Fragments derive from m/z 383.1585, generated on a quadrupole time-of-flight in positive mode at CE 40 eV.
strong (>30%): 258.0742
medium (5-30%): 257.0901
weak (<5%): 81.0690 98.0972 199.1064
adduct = [M+Na]+
formula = C19H24N2O5
smiles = O=C(COc1ccc(N2CCCC2=O)cc1)NC1(C(=O)O)CCCCC1
